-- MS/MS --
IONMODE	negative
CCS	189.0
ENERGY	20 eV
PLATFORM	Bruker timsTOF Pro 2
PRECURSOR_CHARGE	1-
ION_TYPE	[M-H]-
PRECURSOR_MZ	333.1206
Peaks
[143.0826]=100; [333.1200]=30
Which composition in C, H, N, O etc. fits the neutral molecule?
C15H18N4O5
Predicted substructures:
lactam, methoxy, urea, furan
Identify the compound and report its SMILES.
COCCN1CN(C(=O)Nc2cc(-c3ccoc3C)on2)CC1=O
